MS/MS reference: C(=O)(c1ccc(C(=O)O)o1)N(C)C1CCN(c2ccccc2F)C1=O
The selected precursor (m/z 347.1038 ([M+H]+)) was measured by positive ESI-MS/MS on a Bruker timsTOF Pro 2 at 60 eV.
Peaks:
m/z: 77.039 | int: 30
m/z: 95.013 | int: 15 | ann: C5H3O2+
m/z: 96.037 | int: 3 | ann: C6H5F+
m/z: 104.050 | int: 3
m/z: 122.041 | int: 3 | ann: C7H5FN+
m/z: 124.057 | int: 100 | ann: C7H7FN+
m/z: 139.003 | int: 32
Collision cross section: 178.9
